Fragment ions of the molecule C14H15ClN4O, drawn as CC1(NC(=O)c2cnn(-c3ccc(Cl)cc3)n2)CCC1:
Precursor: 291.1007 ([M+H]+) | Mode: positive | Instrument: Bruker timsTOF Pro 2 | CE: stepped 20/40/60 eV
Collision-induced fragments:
**abundant, > 30 %** 223.039 [C9H8ClN4O+] 206.012 [C9H5ClN3O+]
**less abundant, 5–30 %** 291.100 [C14H16ClN4O+] 151.007 150.011 123.000 114.034 99.000
**low abundance, ≤ 5 %** 111.000 [C6H4Cl+] 69.070 [C5H9+]
CCS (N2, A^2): 171.8
